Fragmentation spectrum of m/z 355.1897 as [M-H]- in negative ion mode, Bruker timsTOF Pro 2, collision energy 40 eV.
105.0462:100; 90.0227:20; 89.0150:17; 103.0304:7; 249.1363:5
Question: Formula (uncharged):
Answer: C18H24N6O2
Question: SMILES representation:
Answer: Cn1c(C#N)ccc1C(=O)NC1CCCCC1Cc1nn(C)c(=O)n1C
